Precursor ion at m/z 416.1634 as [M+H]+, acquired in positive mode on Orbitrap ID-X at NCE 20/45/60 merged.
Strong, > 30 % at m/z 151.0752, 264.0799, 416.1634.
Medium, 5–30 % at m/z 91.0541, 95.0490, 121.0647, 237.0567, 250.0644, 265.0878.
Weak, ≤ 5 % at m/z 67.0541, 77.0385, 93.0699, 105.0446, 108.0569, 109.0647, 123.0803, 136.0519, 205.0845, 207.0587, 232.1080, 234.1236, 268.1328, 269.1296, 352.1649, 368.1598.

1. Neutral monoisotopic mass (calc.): 415.1566
2. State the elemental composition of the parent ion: C21H26N3O4S+
3. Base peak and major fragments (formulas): 264.0799 C12H14N3O2S+, 250.0644 C11H12N3O2S+, 151.0752 C9H11O2+, 121.0647 C8H9O+, 91.0541 C7H7+
4. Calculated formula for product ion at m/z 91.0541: C7H7+
5. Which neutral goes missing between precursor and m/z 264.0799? C9H12O2
6. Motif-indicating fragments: 91.0541 = benzyl/tropylium
7. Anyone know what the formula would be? C21H25N3O4S
8. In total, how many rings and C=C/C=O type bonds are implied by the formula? 11
9. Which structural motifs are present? methoxy; thioether; benzene ring; pyridine; pyrimidine
10. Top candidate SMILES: c1(OC)cc(CSc2c(CCC)cnc3c2c(=O)n(C)c(=O)n3C)cc(OC)c1
